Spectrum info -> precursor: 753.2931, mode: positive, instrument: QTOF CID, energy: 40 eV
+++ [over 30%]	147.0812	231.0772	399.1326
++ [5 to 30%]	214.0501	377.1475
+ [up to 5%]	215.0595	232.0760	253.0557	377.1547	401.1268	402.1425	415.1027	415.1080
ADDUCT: [2M+H]+
FORMULA: C22H20N2O4
FRAGMENTS: 232.0760 C16H10NO+; 231.0772 C12H11N2O3+; 214.0501 C12H8NO3+; 147.0812 C10H11O+
RDBE: 14
SMILES: Cc1cccc2c1OCCC2NC(=O)c1cccc(NC(=O)c2ccco2)c1
